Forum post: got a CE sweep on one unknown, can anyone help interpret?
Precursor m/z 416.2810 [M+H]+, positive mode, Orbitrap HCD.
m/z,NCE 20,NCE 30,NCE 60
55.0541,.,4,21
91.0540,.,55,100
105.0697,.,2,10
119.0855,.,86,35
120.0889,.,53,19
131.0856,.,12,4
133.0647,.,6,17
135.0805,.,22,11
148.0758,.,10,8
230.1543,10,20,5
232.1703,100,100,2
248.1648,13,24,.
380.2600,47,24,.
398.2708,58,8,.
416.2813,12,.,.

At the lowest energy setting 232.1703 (C15H22NO+) is the base peak; at the highest, 91.0540 (C7H7+) is.
Formula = C25H37NO4
Class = Benzenoids > Benzene and substituted derivatives > Benzyl alcohols
Smiles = OCc1cc(C(O)CNCCCCCCOCCCCc2ccccc2)ccc1O
Name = salmeterol
